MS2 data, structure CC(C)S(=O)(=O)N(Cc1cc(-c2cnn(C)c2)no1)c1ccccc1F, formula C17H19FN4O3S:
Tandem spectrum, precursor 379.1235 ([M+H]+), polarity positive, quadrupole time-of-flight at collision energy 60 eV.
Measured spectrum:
77.0389  77 | 81.0452  62 | 93.0451  52 |
95.0293  75 | 95.0605  44 | 107.0483  44 |
107.0607  213 | 108.0560  999 | 109.0432  277 |
120.0560  83 | 122.0406  417 | 123.0484  108 |
124.0561  227 | 148.0520  69 | 150.0666  117 |
271.0990  121
Collision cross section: 189.8
